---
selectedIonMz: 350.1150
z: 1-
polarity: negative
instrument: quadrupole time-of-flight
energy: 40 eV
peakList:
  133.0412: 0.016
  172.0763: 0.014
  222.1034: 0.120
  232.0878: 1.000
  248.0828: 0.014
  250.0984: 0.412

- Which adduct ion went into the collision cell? [M-H]-
- Identify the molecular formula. C19H17N3O4
- What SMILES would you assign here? Cc1ccc(-c2nc3ccccc3nc2O)c(NC(=O)CCC(=O)O)c1
